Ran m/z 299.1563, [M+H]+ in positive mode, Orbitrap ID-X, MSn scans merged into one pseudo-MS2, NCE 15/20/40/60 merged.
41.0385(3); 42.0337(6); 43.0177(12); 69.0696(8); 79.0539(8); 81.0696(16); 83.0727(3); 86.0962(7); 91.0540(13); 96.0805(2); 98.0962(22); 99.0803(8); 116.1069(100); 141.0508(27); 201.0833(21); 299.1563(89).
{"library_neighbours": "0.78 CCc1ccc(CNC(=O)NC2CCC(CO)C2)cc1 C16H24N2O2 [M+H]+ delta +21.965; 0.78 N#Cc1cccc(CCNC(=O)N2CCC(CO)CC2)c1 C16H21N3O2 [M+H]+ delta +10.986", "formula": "C15H20F2N2O2", "groups": "urea, benzene ring", "name": "1-{[4-(difluoromethyl)phenyl]methyl}-3-(2,2-dimethyloxolan-3-yl)urea", "smiles": "CC1(C)OCCC1NC(=O)NCc1ccc(C(F)F)cc1"}
